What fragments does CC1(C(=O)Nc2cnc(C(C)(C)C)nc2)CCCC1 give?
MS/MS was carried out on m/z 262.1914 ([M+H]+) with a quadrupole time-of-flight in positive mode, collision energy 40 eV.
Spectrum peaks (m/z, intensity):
#m/z|Rel. Int.|annotation
69.0450|29|
83.0856|900|C6H11+
96.0558|65|C4H6N3+
97.0401|73|
122.0720|35|C6H8N3+
125.1082|68|
136.0878|121|C7H10N3+
137.0953|284|
152.1187|675|C8H14N3+
153.1028|324|
179.1189|52|
232.1450|77|C13H18N3O+
246.1594|77|C14H20N3O+
247.1682|387|C14H21N3O+
262.1920|999|C15H24N3O+
